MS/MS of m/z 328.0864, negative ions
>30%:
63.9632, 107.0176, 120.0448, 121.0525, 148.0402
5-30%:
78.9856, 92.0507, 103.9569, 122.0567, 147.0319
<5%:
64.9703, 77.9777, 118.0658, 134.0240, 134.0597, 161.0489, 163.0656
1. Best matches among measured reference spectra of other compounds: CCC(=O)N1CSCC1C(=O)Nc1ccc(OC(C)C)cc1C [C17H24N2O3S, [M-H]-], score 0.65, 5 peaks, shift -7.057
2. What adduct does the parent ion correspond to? [M-H]-
3. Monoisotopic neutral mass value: 329.0933
4. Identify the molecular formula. C14H19NO6S
5. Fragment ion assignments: 148.0402 C8H6NO2-; 120.0448 C7H6NO-; 107.0176 C3H7O2S-; 78.9856 CH3O2S-; 63.9632 O2S-
6. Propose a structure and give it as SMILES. Cc1cc(OCC(=O)O)ccc1NC(=O)CS(=O)(=O)C(C)C
7. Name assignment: 2-{3-methyl-4-[2-(propane-2-sulfonyl)acetamido]phenoxy}acetic acid
8. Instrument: Bruker timsTOF Pro 2
9. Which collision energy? 60 eV
10. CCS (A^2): 169.0
